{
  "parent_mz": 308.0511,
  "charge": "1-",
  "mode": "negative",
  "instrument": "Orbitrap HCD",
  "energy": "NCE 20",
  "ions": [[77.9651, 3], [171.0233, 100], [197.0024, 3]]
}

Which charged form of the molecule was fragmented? [M-H]-
Candidate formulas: C13H12FN3O3S (+0.1 ppm), C8H15F3NO6P (-1.7 ppm), C11H14F2NO5P (+2.0 ppm), C10H13F2N3O4S (-3.6 ppm); 33 CHNOPSFCl formulas within 5 ppm
Assigned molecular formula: C13H12FN3O3S
Fragment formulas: 171.0233 C6H7N2O2S-
Chemical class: Benzenesulfonamides
Structure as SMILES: NS(=O)(=O)c1ccc(NC(=O)Nc2ccc(F)cc2)cc1
